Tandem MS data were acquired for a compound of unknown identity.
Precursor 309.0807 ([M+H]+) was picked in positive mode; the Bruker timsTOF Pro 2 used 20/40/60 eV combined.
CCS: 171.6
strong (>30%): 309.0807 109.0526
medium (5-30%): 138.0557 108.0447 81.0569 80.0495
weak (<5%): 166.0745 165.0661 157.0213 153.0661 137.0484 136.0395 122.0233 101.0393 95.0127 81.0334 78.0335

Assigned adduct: [M+H]+. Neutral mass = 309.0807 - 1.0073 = 308.0734 Da.
Of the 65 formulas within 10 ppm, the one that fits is C15H14ClFN2O2 (+2.1 ppm, RDBE 9).
Annotated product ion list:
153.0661 C7H9N2O2+, loss of C8H6ClF
138.0557 C7H8NO2+, loss of C8H7ClFN
108.0447 C6H6NO+, loss of C9H9ClFNO
81.0569 C5H7N+, loss of C10H8ClFNO2
80.0495 C5H6N+, loss of C10H9ClFNO2
Possible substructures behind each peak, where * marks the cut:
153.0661 *NC(=O)c1ccc(=O)n(C)c1
138.0557 *C(=O)c1ccc(=O)n(C)c1
108.0447 *c1ccc(=O)n(C)c1
Spectrum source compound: Cn1cc(C(=O)NCCc2c(F)cccc2Cl)ccc1=O, C15H14ClFN2O2.
